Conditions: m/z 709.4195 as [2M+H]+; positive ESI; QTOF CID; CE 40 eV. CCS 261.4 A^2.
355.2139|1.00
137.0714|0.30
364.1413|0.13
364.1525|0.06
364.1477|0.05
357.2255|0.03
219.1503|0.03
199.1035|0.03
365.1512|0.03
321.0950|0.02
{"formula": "C20H26N4O2", "fragments": "355.2139 C20H27N4O2+; 137.0714 C7H9N2O+", "rdbe": "10", "groups": "amide; benzene ring; pyrrolidine; pyrazole", "smiles": "CC(C)c1[nH]ncc1C(=O)NC1CCN(C(=O)CCc2ccccc2)C1"}
